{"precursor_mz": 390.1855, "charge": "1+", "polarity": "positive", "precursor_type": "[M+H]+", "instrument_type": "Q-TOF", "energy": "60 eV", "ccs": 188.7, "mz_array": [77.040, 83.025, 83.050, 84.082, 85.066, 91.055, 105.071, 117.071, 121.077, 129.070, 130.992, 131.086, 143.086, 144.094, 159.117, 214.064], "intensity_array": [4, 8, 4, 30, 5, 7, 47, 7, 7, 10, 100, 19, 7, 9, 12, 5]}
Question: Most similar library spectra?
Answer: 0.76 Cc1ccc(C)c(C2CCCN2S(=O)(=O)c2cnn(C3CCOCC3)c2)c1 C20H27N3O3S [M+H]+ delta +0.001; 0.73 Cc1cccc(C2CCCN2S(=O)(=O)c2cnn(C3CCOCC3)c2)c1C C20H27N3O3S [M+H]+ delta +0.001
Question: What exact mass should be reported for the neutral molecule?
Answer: 389.1773
Question: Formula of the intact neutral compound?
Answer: C20H27N3O3S
Question: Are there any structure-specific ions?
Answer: 91.055 = benzyl/tropylium, 84.082 = tetrahydropyridinium (piperidine type)
Question: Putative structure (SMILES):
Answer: Cc1ccc(C2CCCCN2S(=O)(=O)c2cnn(C3CCOCC3)c2)cc1
Question: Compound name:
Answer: 2-(4-methylphenyl)-1-{[1-(oxan-4-yl)-1H-pyrazol-4-yl]sulfonyl}piperidine
